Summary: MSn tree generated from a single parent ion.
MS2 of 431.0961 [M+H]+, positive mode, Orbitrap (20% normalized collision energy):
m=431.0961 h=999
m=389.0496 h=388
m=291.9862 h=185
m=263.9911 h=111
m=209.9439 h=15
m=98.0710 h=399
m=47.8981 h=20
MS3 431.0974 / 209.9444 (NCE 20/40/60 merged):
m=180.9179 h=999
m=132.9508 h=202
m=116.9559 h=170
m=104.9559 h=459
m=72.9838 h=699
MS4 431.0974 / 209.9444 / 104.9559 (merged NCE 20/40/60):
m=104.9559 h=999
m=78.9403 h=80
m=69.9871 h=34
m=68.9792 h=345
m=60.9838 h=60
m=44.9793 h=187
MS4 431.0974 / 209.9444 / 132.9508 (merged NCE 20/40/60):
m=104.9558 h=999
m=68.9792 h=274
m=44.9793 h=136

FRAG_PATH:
C17H24ClN4O3S2+, minus C12H19N3O gives C5H5ClNO2S2+
formula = C17H23ClN4O3S2
smiles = Cc1cc(NC(=O)C2CCN(S(=O)(=O)c3ccc(Cl)s3)CC2)n(C(C)C)n1
